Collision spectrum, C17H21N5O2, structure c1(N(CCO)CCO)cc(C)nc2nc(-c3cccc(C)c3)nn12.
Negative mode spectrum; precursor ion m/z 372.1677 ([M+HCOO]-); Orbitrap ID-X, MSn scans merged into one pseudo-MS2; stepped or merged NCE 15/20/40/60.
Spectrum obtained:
Low [<5%]: [41.0143; 106.0411; 120.0330; 183.0675; 282.1358 [C15H16N5O-]]
Mid [5-30%]: [173.0833; 197.0831; 199.0624 [C10H7N4O-]; 223.0988 [C13H11N4-]; 252.1253 [C14H14N5-]; 326.1616 [C17H20N5O2-]]
High [>30%]: [44.9978; 239.0937]
